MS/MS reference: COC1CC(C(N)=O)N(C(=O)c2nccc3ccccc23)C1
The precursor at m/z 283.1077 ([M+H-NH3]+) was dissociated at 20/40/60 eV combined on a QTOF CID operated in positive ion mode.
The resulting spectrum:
{"masses": [77.0402, 101.0386, 128.0499, 156.0446, 255.1135], "heights": [23, 123, 1000, 85, 371], "label": ["C6H5+", "", "C9H6N+", "C10H6NO+", "C15H15N2O2+"]}
CCS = 157.3
